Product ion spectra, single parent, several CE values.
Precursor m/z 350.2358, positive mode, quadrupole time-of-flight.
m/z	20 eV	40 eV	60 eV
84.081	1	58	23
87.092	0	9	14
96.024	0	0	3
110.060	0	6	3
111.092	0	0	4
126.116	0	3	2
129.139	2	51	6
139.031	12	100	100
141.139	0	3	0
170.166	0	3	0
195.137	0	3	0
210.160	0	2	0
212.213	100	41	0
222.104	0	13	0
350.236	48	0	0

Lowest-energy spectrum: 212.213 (C12H26N3+) on top. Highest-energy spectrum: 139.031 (C6H4FN2O+) on top.
- which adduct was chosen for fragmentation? [M+H]+
- What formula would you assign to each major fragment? 222.104 C11H13FN3O+; 212.213 C12H26N3+; 139.031 C6H4FN2O+; 129.139 C7H17N2+; 87.092 C4H11N2+; 84.081 C5H10N+
- Formula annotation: C18H28FN5O
- Write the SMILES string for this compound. CC(C)N1CCN(C2CCN(C(=O)Nc3ccncc3F)CC2)CC1
